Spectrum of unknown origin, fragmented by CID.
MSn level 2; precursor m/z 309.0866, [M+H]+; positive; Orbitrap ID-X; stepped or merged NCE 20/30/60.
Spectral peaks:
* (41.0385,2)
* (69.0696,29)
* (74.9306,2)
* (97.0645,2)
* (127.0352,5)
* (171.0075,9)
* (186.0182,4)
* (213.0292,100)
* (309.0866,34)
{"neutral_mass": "308.0795", "precursor_ion": "C15H15F2N2OS+", "fragments": "213.0292 C9H7F2N2S+; 69.0696 C5H9+", "formula": "C15H14F2N2OS", "rdbe": "9", "groups": "amide; benzene ring; thiazole; aryl fluoride", "smiles": "O=C(Nc1nc(-c2ccc(F)cc2F)cs1)C1CCCC1"}
